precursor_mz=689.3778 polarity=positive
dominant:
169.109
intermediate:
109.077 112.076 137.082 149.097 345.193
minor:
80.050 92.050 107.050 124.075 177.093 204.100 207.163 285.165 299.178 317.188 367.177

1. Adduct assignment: [2M+H]+
2. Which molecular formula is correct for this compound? C18H24N4O3
3. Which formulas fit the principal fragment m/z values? 345.193 C18H25N4O3+, 169.109 C7H13N4O+, 149.097 C10H13O+, 137.082 C6H9N4+, 112.076 C6H10NO+
4. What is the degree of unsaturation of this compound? 9
5. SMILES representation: CCCOc1cccc(CC(=O)N2CC(OC)C(c3c[nH]nn3)C2)c1
6. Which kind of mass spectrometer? Bruker timsTOF Pro 2
7. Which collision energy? 60 eV
8. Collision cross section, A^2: 260.6
